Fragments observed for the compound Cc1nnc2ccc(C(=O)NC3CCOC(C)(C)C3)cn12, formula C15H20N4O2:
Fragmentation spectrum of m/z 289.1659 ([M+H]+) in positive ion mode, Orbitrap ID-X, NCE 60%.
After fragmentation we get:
++ 5-30%: [81.045, 93.045, 134.071, 162.066, 55.054, 160.051, 119.024]
+++ above 30% of base peak: [108.056, 177.077, 203.093, 150.066, 215.093]
